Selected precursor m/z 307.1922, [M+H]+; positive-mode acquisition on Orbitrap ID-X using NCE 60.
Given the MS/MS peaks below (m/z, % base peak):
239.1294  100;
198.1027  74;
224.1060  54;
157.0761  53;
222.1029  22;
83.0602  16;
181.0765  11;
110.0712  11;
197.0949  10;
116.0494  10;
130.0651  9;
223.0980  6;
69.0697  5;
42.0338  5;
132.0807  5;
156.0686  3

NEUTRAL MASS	306.1844
PRECURSOR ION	C19H23N4+
FRAGMENTS	239.1294 C14H15N4+, 224.1060 C13H12N4+, 222.1029 C14H12N3+, 198.1027 C12H12N3+, 197.0949 C12H11N3+
FORMULA	C19H22N4
RDBE	11
GROUPS	aniline nitrogen, benzene ring, pyrazole, pyrimidine
NAME	N-cyclopentyl-2,5-dimethyl-3-phenylpyrazolo[1,5-a]pyrimidin-7-amine
SMILES	Cc1cc(NC2CCCC2)n2nc(C)c(-c3ccccc3)c2n1
